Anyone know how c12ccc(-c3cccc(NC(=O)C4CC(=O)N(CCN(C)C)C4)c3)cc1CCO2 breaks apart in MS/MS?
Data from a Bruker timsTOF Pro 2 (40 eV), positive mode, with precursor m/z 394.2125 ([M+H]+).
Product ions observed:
Ion m/z|Relative %|annotation
349.155|100|C21H21N2O3+
110.061|39|C6H8NO+
224.108|10|C15H14NO+
306.116|7|
305.130|6|C19H17N2O2+
288.103|6|C19H14NO2+
394.214|5|C23H28N3O3+
294.114|4|C18H16NO3+
Collision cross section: 205.0
